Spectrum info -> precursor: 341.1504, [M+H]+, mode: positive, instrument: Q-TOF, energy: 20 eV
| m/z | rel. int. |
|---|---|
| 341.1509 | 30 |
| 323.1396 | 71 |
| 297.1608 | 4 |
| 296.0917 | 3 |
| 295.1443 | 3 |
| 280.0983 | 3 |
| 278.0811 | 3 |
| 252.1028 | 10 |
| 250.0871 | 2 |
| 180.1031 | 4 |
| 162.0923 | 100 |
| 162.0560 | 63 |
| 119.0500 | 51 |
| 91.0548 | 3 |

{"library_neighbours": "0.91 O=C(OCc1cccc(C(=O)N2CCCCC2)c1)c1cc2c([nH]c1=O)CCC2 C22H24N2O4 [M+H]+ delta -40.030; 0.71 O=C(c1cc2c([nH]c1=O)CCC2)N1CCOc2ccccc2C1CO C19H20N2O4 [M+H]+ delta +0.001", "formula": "C19H20N2O4", "fragments": "323.1396 C19H19N2O3+; 252.1028 C16H14NO2+; 162.0923 C10H12NO+; 162.0560 C9H8NO2+; 119.0500 C8H7O+", "neutral_losses": "H2O (water) to 323.1396", "smiles": "C(=O)(OCc1cccc(C(=O)N(C)C)c1)c1cc2c([nH]c1=O)CCC2", "name": "[3-(dimethylcarbamoyl)phenyl]methyl 2-oxo-1H,2H,5H,6H,7H-cyclopenta[b]pyridine-3-carboxylate"}
